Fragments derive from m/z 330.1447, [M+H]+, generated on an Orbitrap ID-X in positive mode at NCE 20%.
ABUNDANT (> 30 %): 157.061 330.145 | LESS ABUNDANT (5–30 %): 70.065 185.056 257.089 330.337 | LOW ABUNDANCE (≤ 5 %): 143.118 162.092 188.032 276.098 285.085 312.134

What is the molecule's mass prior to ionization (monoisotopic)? 329.1376
Formula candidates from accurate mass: C17H19N3O4 (-0.4 ppm), C11H20N7O3P (+2.7 ppm), C17H22ClF2NO (+4.9 ppm), C8H18F3N9S (+4.9 ppm); 24 CHNOPSFCl formulas within 5 ppm
Provide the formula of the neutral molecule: C17H19N3O4
Assign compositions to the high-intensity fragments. 312.134 C17H18N3O3+, 70.065 C4H8N+
In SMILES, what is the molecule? CCC1CN(C(=O)c2nc(OC)cc(OC)n2)c2ccccc2O1
